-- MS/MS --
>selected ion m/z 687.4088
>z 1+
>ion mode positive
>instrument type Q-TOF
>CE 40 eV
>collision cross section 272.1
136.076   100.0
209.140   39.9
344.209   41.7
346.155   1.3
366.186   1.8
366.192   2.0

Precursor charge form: [2M+H]+. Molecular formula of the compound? C18H25N5O2. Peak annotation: 344.209 C18H26N5O2+, 209.140 C10H17N4O+, 136.076 C8H10NO+. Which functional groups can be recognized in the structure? amide; pyrrolidine; pyrazole. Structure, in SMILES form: Cc1c(C2CN(C(=O)c3cc[nH]c3C(C)C)CC2C(N)=O)cnn1C.
